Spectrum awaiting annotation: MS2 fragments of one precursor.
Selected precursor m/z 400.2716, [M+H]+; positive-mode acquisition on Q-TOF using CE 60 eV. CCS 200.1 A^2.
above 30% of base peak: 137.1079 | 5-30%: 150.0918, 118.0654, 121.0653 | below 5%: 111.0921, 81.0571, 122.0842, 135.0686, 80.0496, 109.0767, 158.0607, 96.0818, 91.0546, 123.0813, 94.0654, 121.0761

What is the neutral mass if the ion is [M+H]+? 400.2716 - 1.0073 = 399.2643 Da.
32 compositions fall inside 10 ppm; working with C22H33N5O2 (+2.2 ppm; RDBE 9).
Fragment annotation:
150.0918 C9H12NO+, loss of C13H22N4O
137.1079 C8H13N2+, loss of C14H21N3O2
121.0653 C8H9O+, loss of C14H25N5O
118.0654 C8H8N+, loss of C14H26N4O2
111.0921 C6H11N2+, loss of C16H23N3O2
Formula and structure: C22H33N5O2; COc1ccc(C(CNC(=O)NC(C)c2c(C)nn(C)c2C)N2CCCC2)cc1
